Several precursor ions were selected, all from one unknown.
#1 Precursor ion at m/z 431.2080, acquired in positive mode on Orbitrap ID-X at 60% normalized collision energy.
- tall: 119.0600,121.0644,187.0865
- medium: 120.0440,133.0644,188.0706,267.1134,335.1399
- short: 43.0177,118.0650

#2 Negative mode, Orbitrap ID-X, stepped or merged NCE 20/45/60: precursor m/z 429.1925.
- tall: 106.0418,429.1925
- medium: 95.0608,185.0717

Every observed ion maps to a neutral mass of 430.2007 from 431.2080 as [M+H]+, 430.1998 from 429.1925 as [M-H]-.
Formula	C25H26N4O3
Fragments	from the [M+H]+ precursor, 335.1399 C20H19N2O3+; 187.0865 C11H11N2O+; 133.0644 C9H9O+; 121.0644 C8H9O+; 120.0440 C7H6NO+
Smiles	COc1ccc(CC(=O)Nc2ccc(-c3nc(Cn4nc(C)cc4C)c(C)o3)cc2)cc1
